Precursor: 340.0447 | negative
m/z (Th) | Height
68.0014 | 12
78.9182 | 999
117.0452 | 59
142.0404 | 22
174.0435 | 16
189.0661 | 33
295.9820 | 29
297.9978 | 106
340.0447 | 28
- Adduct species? [M-H]-
- Anyone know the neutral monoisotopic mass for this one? 341.0528
- Determine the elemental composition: C17H16BrN3
- What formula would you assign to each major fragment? 297.9978 C14H9BrN3-; 78.9182 Br-
- What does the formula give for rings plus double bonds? 11
- Can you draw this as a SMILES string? CC(C)Nc1nc(-c2ccc(Br)cc2)nc2ccccc12
- Instrument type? Orbitrap ID-X
- Which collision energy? NCE 60%
